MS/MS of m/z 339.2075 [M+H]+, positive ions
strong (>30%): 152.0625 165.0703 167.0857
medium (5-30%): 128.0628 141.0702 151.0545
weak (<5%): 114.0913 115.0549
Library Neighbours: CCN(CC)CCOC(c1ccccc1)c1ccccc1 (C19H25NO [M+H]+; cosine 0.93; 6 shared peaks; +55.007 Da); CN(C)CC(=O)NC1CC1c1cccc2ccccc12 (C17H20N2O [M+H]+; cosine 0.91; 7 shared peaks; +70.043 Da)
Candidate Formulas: C21H26N2O2 (+2.4 ppm), C19H31O3P (-2.5 ppm), C13H30N4O4S (+4.3 ppm), C14H31FN4S2 (+8.3 ppm), C16H24F2N6 (-8.4 ppm); 30 CHNOPSFCl formulas within 10 ppm
Formula: C21H26N2O2
Smiles: c1(C(c2ccccc2)N(C)C(=O)CN2CCC(O)CC2)ccccc1
Instrument: Bruker timsTOF Pro 2
Collision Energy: 60 eV
Ccs: 187.1
